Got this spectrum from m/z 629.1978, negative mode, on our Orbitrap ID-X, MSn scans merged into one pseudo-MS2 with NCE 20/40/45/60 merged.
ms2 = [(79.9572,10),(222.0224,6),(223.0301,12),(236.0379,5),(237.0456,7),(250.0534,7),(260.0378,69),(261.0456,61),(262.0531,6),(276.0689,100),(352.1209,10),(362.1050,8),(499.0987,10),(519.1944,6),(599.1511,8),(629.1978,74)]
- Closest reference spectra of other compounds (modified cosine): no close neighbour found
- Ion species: [M-H]-
- Formulas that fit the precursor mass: C31H38N2O8S2 (-3.0 ppm), C24H33Cl2F5N8O2 (+4.3 ppm), C19H41F2N6O9PS2 (-5.0 ppm); 463 CHNOPSFCl formulas within 5 ppm
- Formula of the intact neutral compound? C31H38N2O8S2
- Major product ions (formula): 276.0689 C14H14NO3S-, 260.0378 C13H10NO3S-, 79.9572 O3S-
- Do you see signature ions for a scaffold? 79.9572 = SO3 radical anion
- How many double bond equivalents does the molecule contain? 14
- 2D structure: CCN1C(=CC=CC2=[N+](CCCCCC(=O)O)c3ccc(S(=O)(=O)O)cc3C2(C)C)C(C)(C)c2cc(S(=O)(=O)[O-])ccc21
